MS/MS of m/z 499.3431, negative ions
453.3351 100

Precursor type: [M+HCOO]-
Possible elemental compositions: C30H46O3 (+0.4 ppm), C28H48F2S (+0.9 ppm), C24H47N4O2P (+2.7 ppm), C20H47FN6O2S (-3.6 ppm); 15 CHNOPSFCl formulas within 5 ppm
Which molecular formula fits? C30H46O3
Note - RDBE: 8
Substance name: Betulonic acid
Assigned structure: C=C(C)C1CCC2(C(=O)O)CCC3(C)C(CCC4C5(C)CCC(=O)C(C)(C)C5CCC43C)C12
Where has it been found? Viscum coloratum, Monteverdia cuzcoina, Maytenus boaria, among others
Instrument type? Orbitrap ID-X, MSn scans merged into one pseudo-MS2
Energy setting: merged NCE 15/20/40/60
